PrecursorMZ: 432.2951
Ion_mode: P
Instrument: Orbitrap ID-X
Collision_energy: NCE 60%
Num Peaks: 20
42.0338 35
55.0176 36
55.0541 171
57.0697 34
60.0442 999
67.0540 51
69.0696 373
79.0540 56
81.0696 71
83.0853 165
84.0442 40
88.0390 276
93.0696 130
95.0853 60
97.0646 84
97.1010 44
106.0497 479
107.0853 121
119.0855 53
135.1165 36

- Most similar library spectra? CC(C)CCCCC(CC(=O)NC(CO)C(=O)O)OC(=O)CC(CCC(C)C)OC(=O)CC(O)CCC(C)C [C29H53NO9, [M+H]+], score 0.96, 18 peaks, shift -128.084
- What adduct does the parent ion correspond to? [M+H]+
- Give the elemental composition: C22H41NO7
- For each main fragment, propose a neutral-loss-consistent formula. 107.0853 C8H11+, 106.0497 C3H8NO3+, 93.0696 C7H9+, 88.0390 C3H6NO2+, 83.0853 C6H11+, 69.0696 C5H9+, 60.0442 C2H6NO+, 55.0541 C4H7+
- Likely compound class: Organic acids and derivatives > Carboxylic acids and derivatives > Amino acids, peptides, and analogues
- SMILES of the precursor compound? CCC(C)CCC(O)CC(=O)OC(CCCCC(C)C)CC(=O)NC(CO)C(=O)O
